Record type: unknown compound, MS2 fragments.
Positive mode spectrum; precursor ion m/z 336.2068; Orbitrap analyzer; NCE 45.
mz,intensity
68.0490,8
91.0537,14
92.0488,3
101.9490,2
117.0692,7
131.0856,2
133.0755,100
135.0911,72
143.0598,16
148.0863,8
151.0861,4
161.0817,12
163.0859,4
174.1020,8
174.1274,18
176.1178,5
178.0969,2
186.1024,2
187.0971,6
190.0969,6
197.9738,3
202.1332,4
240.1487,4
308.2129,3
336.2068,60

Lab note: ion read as [M+H]+, so M = 336.2068 - 1.0073 = 335.1995 Da.
9 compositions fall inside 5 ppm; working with C21H25N3O (-0.7 ppm; RDBE 11).
So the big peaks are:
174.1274 C12H16N+, loss of C9H10N2O
143.0598 C9H7N2+, loss of C12H19NO
135.0911 C8H11N2+, loss of C13H15NO
133.0755 C8H9N2+, loss of C13H17NO
91.0537 C7H7+, loss of C14H19N3O; benzyl/tropylium
Explained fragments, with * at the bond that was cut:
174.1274 *N1CCC(Cc2ccccc2)CC1
135.0911 *c1cc(C)nc(C2CC2)n1
133.0755 *c1cc(C)nc(C2CC2)n1
91.0537 *Cc1ccccc1
Verdict: c1cccc(CC2CCN(C(=O)c3cc(C)nc(C4CC4)n3)CC2)c1 (formula C21H25N3O).
